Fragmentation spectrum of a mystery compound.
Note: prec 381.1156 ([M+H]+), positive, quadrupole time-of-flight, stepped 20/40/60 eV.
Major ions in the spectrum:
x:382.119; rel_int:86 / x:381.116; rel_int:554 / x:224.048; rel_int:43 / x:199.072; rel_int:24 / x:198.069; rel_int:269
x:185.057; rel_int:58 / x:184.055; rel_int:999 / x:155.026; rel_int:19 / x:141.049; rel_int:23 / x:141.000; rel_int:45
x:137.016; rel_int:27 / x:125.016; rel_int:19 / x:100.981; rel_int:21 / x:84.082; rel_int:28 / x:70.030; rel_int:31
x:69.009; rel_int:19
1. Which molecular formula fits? C17H21ClN4O2S
2. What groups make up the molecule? urea, benzene ring, morpholine, aryl chloride
3. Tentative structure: CCCCc1nnc(NC(=O)N2CCOC(c3ccccc3Cl)C2)s1
